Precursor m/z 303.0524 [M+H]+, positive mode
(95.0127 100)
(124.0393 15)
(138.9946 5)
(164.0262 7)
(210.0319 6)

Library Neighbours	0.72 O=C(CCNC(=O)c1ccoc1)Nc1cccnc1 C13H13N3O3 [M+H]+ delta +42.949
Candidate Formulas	C10H11ClF4N2O2 (+2.0 ppm), C15H11ClN2O3 (-2.3 ppm), C9H11F4N2O3P (+2.6 ppm), C8H11ClN8OS (-4.6 ppm), C9H16Cl2N2O5 (+5.0 ppm); 33 CHNOPSFCl formulas within 5 ppm
Formula	C15H11ClN2O3
Precursor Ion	C15H12ClN2O3+
Smiles	O=C(NCc1cc(-c2ccc(Cl)cc2)on1)c1ccco1
Instrument	Orbitrap ID-X
Collision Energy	NCE 30
